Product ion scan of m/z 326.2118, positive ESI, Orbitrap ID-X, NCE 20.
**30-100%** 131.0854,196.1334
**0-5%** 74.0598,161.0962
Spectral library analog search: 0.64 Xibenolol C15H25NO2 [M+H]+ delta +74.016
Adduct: [M+H]+
Anyone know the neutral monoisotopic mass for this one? 325.2042
Possible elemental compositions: C13H29ClFN5O (+0.2 ppm), C14H27N7S (-1.0 ppm), C21H27NO2 (+1.1 ppm), C13H31N3O4S (+3.1 ppm); 11 CHNOPSFCl formulas within 5 ppm
Best-fit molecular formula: C21H27NO2
Annotation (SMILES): c1cccc2c1CCCC2NCC(O)COc1ccccc1CC
